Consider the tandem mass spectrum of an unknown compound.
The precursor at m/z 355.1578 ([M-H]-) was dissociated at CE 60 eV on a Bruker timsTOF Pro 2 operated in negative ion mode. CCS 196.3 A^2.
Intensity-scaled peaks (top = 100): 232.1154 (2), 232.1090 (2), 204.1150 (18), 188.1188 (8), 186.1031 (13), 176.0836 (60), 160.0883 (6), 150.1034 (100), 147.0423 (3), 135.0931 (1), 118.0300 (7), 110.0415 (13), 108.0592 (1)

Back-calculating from [M-H]-, 355.1578 + 1.0073 yields a neutral mass of 356.1651 Da.
Of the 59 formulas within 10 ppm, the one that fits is C19H21FN4O2 (+0.6 ppm, RDBE 11).
Main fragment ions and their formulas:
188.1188 C11H14N3-, loss of C8H6FNO2
186.1031 C11H12N3-, loss of C8H8FNO2
150.1034 C8H12N3-, loss of C11H8FNO2
118.0300 C7H4NO-, loss of C12H16FN3O
110.0415 C6H5FN-, loss of C13H15N3O2
For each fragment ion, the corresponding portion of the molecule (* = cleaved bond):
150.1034 *Nc1cc(C2CCCC2)[nH]n1
110.0415 *N(*)c1ccccc1F
Annotation: O=C(Nc1cc(C2CCCC2)[nH]n1)C1CC(=O)N(c2ccccc2F)C1, C19H21FN4O2
